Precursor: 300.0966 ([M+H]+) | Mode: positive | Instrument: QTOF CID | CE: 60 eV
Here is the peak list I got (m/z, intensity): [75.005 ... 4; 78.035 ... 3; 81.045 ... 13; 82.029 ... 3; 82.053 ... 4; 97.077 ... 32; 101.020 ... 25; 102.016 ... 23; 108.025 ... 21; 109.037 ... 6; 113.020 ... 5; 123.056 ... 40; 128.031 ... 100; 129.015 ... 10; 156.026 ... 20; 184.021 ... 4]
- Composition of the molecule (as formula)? C13H12F3N3O2
- Precursor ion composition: C13H13F3N3O2+
- State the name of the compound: N-[4-hydroxy-3-(trifluoromethyl)phenyl]-1,3-dimethyl-1H-pyrazole-5-carboxamide
- Structure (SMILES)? Cc1cc(C(=O)Nc2ccc(O)c(C(F)(F)F)c2)n(C)n1
